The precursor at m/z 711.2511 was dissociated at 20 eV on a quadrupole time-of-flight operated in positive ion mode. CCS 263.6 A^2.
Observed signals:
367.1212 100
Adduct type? [2M+Na]+. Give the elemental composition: C17H20N4O2S.
